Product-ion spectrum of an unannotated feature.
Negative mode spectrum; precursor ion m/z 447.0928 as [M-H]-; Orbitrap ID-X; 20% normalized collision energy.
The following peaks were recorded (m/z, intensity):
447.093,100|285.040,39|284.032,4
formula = C21H20O11
np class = Shikimates and Phenylpropanoids; Flavonoids; Flavonols
smiles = O=c1c(O)c(-c2ccc(O)cc2)oc2cc(OC3OC(CO)C(O)C(O)C3O)cc(O)c12
reported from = Sedum sarmentosum, Maclura pomifera, Maclura cochinchinensis, Wisteria floribunda and 28 more
